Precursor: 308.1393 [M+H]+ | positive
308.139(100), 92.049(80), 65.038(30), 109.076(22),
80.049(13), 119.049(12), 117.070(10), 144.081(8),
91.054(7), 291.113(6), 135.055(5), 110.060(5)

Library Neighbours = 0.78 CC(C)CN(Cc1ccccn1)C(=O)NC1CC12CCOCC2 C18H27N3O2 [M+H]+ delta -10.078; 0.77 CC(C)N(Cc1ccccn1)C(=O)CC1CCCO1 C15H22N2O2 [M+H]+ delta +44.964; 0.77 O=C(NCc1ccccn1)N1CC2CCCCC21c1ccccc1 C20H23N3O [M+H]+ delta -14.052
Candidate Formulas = C18H17N3O2 (-0.2 ppm), C10H18F5N3O2 (+0.3 ppm), C9H19FN7O2P (-0.5 ppm), C7H20ClF2N7O2 (-4.8 ppm); 17 CHNOPSFCl formulas within 5 ppm
Formula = C18H17N3O2
Fragments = 291.113 C18H15N2O2+; 144.081 C10H10N+; 135.055 C7H7N2O+; 109.076 C6H9N2+; 92.049 C6H6N+; 91.054 C7H7+; 80.049 C5H6N+
Rdbe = 12
Smiles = Cc1ccc(-c2cc(CC(=O)NCc3cccnc3)no2)cc1
Instrument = Orbitrap ID-X, MSn scans merged into one pseudo-MS2
Collision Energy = merged NCE 20/30/40/45/60
